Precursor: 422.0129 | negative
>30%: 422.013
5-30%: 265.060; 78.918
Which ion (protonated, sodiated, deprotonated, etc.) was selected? [M-H]-
What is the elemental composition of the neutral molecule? C20H14BrN3O3
Title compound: N-[3-(1,3-benzoxazol-2-yl)-4-hydroxy-5-methylphenyl]-5-bromonicotinamide
Best-matching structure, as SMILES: Cc1cc(NC(=O)c2cncc(Br)c2)cc(-c2nc3ccccc3o2)c1O
Instrument: Orbitrap ID-X
Energy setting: 20% (normalized)
